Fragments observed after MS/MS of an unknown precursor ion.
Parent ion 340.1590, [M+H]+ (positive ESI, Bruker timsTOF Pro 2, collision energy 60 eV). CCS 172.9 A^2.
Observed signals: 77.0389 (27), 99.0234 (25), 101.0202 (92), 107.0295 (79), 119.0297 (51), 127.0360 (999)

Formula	C15H19F2N5O2
Smiles	COC1(CO)CCN(c2nnnn2Cc2cc(F)ccc2F)CC1
